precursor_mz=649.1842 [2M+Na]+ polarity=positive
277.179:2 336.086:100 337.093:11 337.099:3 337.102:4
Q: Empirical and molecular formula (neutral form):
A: C14H19NO5S
Q: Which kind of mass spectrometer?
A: Bruker timsTOF Pro 2
Q: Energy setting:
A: 40 eV
Q: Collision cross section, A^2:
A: 251.6
